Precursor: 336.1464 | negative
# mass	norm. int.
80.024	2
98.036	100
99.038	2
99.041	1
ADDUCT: [M-H]-
NEUTRAL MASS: 337.1539
CANDIDATE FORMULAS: C18H19N5O2 (-0.6 ppm), C15H28FNO2S2 (-2.6 ppm), C11H24FN7S2 (+5.4 ppm), C16H24N3O3P (-5.5 ppm); 35 CHNOPSFCl formulas within 10 ppm
FORMULA: C18H19N5O2
SMILES: O=C(Cn1cnnn1)NCCc1ccc(OCc2ccccc2)cc1
NAME: N-{2-[4-(benzyloxy)phenyl]ethyl}-2-(1H-1,2,3,4-tetrazol-1-yl)acetamide
INSTRUMENT: Bruker timsTOF Pro 2
COLLISION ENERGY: 20 eV
CCS: 191.0
